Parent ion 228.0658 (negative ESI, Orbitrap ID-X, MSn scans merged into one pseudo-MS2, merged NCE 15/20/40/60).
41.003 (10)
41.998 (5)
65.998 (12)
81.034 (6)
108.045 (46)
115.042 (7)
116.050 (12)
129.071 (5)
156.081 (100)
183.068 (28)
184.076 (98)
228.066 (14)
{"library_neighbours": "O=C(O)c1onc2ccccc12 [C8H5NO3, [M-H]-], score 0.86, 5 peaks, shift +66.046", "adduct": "[M-H]-", "formula": "C13H11NO3", "smiles": "O=C(O)c1c(-c2ccccc2)noc1C1CC1"}
